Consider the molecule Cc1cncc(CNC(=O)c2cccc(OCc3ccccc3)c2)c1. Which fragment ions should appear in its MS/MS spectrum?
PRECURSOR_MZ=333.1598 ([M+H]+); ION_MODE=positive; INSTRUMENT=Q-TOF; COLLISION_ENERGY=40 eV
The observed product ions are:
91.0548 [209] C7H7+
94.0419 [67] C6H6O+
94.0659 [57] C6H8N+
106.0659 [37] C7H8N+
121.0289 [456] C7H5O2+
121.0767 [999] C7H9N2+
149.0717 [139] C8H9N2O+
211.0762 [70] C14H11O2+
214.1103 [74] C13H14N2O+
225.1027 [115] C14H13N2O+
241.0978 [176] C14H13N2O2+
242.1055 [414] C14H14N2O2+
CCS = 188.7
